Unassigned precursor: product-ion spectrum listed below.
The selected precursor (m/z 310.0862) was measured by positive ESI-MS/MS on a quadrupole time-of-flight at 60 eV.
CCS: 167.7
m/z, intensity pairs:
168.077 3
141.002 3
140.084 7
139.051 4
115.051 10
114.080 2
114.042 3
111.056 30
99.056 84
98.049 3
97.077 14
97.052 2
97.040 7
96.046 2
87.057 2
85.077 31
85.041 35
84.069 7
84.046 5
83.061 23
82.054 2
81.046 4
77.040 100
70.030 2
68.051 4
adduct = [M+H]+
neutral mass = 309.0783
fragments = 115.051 C4H7N2O2+; 111.056 C5H7N2O+; 99.056 C4H7N2O+; 97.077 C5H9N2+; 85.077 C4H9N2+; 85.041 C3H5N2O+; 83.061 C4H7N2+; 77.040 C6H5+
diagnostic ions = 77.040 = phenyl
formula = C13H15N3O4S
rdbe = 8
smiles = O=C1NCC2CN(S(=O)(=O)c3ccccc3)CCN2C1=O
name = 8-(benzenesulfonyl)-octahydro-1H-[1,4]diazino[1,2-a]pyrazine-3,4-dione
